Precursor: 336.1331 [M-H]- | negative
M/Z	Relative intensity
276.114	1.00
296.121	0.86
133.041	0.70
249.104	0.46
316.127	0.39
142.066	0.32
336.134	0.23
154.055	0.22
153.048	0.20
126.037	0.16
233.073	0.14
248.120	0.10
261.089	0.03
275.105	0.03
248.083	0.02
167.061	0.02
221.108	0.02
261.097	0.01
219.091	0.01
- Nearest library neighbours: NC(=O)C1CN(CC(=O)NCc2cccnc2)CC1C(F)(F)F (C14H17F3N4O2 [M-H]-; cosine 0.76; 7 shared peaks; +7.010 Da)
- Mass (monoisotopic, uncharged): 337.1402
- Anyone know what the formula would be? C17H18F3N3O
- Which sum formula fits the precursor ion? C17H17F3N3O-
- Inferred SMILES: CN1CC(C(=O)NC2(c3cccc(C#N)c3)CC2)C(C(F)(F)F)C1
- Which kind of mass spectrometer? Bruker timsTOF Pro 2
- Collision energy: 20 eV
- Collision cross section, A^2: 176.8
